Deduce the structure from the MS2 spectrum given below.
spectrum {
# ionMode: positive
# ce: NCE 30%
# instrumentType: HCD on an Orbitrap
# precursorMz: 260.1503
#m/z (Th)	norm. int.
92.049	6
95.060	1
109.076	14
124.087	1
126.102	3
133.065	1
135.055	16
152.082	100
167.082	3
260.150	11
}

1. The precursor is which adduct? [M+H]+
2. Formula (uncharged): C13H17N5O
3. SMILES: O=C(NCc1cccnc1)Nc1c(C)nn(C)c1C
